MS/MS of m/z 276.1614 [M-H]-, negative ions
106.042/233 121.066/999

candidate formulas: C13H24FNO4 (-0.9 ppm), C16H23NO3 (+3.2 ppm), C14H25F2NS (+4.0 ppm), C14H20FN5 (-5.8 ppm), C13H27NO3S (-9.0 ppm); 10 CHNOPSFCl formulas within 10 ppm
formula: C16H23NO3
fragments: 121.066 C8H9O-, 106.042 C7H6O-
smiles: CCc1cccc(OCCN2CCCC(C(=O)O)C2)c1
instrument: Bruker timsTOF Pro 2
collision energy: 40 eV
ccs: 167.6
